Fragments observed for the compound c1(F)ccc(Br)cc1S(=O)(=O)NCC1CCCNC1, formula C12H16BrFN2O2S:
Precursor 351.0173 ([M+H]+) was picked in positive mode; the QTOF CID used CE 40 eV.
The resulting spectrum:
strong (>30%): 98.0974 [C6H12N+] 351.0176 [C12H17BrFN2O2S+]
medium (5-30%): 81.0716 [C6H9+] 82.0667 [C5H8N+] 96.0820 [C6H10N+] 172.9393 [C6H3BrF+] 200.9463 236.9019 [C6H3BrFO2S+]
weak (<5%): 79.0551 97.0900 [C6H11N+] 265.9297 [C7H6BrFNO2S+]
